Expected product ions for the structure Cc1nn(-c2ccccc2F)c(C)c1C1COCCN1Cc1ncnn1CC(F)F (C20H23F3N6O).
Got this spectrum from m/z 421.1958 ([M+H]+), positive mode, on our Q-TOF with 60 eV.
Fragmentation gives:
Product m/z	rel_int	Ion
98.0604	0.73	C5H8NO+
115.0544	0.14
133.0759	0.05	C8H9N2+
134.0529	0.41	C4H6F2N3+
136.0563	0.59
142.0654	0.08
148.0564	0.06
161.0641	0.08
162.0721	0.27
183.0921	0.05	C12H11N2+
189.0905	0.10
203.0986	1.00
217.1140	0.16	C13H14FN2+
233.1093	0.19	C13H14FN2O+
242.1089	0.06	C14H13FN3+
244.1238	0.08	C14H15FN3+
Collision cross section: 193.6
